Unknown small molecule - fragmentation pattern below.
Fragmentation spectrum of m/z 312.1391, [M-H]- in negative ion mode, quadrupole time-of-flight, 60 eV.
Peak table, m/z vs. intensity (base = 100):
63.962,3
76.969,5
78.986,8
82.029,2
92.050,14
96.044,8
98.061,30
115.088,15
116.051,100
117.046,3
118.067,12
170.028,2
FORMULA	C14H23N3O3S
GROUPS	amide; primary amine; aniline nitrogen; sulfonamide; benzene ring
SMILES	O=S(C)(=O)Nc1ccccc1C(C)NC(=O)CCC(C)N
NAME	4-amino-N-[1-(2-methanesulfonamidophenyl)ethyl]pentanamide
